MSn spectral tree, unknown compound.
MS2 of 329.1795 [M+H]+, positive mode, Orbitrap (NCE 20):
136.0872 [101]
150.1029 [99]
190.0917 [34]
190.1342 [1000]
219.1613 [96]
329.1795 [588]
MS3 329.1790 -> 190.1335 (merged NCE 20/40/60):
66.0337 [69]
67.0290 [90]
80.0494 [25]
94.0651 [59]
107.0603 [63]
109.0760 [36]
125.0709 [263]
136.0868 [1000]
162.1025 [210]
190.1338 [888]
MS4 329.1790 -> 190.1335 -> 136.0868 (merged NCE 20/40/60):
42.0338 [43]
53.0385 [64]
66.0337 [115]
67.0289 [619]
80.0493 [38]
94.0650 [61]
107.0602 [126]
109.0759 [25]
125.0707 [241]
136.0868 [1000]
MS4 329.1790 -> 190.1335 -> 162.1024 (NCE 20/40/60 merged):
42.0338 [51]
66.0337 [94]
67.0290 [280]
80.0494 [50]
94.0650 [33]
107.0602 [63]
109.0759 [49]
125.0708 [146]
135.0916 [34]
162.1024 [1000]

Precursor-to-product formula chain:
C18H25N4S+ -(C7H9NS)-> C11H16N3+ -(C4H6)-> C7H10N3+
C18H25N4S+ -(C7H9NS)-> C11H16N3+ -(C2H4)-> C9H12N3+
formula	C18H24N4S
smiles	Cc1cc(C)nc(N2CCC(N3CCc4sccc4C3)CC2)n1
